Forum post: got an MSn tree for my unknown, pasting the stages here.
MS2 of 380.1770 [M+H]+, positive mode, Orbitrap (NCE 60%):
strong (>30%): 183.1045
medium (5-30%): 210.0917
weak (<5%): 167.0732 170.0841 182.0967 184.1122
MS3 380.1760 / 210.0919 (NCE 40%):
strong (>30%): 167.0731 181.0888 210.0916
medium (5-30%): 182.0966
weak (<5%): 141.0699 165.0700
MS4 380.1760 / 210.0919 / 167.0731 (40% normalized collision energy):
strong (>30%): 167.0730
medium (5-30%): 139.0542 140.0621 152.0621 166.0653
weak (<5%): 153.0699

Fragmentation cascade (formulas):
C25H22N3O+, minus C11H10N2 gives C14H12NO+, minus C2H3O gives C12H9N+
1. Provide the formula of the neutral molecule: C25H21N3O
2. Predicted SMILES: Cc1cc(-c2ccc(CC(=O)Nc3ccc(-c4cccnc4)cc3)cc2)ccn1
3. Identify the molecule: Wnt-C59
